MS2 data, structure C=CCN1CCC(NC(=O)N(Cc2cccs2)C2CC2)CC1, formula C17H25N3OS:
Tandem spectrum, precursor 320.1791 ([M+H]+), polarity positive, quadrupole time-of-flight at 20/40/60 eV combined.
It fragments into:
320.1798   100 = C17H26N3OS+, 167.1189   70 = C9H15N2O+, 125.0718   5 = C6H9N2O+, 124.1131   24 = C8H14N+, 122.0971   3 = C8H12N+, 97.0116   59 = C5H5S+, 96.0817   3 = C6H10N+, 82.0663   2 = C5H8N+
Collision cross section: 174.0
